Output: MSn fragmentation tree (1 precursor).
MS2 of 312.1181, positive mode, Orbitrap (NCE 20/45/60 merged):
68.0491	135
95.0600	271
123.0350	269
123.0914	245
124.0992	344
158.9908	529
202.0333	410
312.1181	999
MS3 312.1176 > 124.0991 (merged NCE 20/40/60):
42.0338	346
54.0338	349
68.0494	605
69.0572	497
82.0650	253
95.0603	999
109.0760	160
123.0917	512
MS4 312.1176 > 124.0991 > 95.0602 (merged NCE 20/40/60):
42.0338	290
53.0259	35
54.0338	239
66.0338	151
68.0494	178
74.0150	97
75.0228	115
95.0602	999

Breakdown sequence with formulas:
C14H19FN3O2S+ -(C7H7FNO2S)-> C7H12N2+ -(C2H5)-> C5H7N2+
Adduct	[M+H]+
Formula	C14H18FN3O2S
Smiles	CCn1cc(CN(C)S(=O)(=O)c2ccc(F)cc2)c(C)n1
